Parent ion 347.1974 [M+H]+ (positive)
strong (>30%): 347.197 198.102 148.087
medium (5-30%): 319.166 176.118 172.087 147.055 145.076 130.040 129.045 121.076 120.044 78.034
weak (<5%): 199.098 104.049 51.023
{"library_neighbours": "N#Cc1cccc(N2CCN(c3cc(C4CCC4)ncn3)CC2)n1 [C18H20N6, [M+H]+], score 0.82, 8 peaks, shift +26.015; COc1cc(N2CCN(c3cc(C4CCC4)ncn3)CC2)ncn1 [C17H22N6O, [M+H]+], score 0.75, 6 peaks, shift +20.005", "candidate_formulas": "C20H22N6 (-1.4 ppm), C11H28ClFN6O3 (+1.7 ppm), C17H28F2N2OS (+3.1 ppm), C16H30ClF3O2 (+4.3 ppm), C14H27ClN6O2 (+5.0 ppm); 21 CHNOPSFCl formulas within 5 ppm", "formula": "C20H22N6", "smiles": "c1ccc2nc(N3CCN(c4cc(C5CCC5)ncn4)CC3)cnc2c1", "instrument": "Orbitrap ID-X, MSn scans merged into one pseudo-MS2", "collision_energy": "merged NCE 20/40/45/60"}
